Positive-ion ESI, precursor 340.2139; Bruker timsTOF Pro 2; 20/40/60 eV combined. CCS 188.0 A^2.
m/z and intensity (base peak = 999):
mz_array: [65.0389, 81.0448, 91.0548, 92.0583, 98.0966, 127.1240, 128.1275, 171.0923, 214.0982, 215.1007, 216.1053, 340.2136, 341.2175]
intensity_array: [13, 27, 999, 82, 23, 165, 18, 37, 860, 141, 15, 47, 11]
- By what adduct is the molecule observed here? [M+H]+
- exact_mass_neutral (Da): 339.2059
- Precursor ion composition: C19H26N5O+
- MS2 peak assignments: 214.0982 C12H12N3O+, 171.0923 C11H11N2+, 127.1240 C7H15N2+, 91.0548 C7H7+
- Any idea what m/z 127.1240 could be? C7H15N2+
- Precursor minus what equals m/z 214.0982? C7H14N2
- Informative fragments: 91.0548 = benzyl/tropylium
- Which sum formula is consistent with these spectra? C19H25N5O
- Count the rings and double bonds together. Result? 10
- Groups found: tertiary amine, urea, benzene ring, piperazine, imidazole
- Structure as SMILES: O=C(NCc1nccn1Cc1ccccc1)N1CCN(C2CC2)CC1
